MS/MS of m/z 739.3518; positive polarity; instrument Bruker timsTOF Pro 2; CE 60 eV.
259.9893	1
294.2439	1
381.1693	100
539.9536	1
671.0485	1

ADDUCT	[2M+Na]+
FORMULA	C19H23FN4O2
FRAGMENTS	381.1693 C19H23FN4NaO2+
